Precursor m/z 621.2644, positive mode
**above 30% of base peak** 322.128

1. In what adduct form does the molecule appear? [2M+Na]+
2. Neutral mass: 299.1382
3. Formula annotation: C15H17N5O2
4. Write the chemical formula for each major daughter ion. 322.128 C15H17N5NaO2+
5. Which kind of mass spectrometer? Bruker timsTOF Pro 2
6. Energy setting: 20 eV
7. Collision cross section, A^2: 236.4
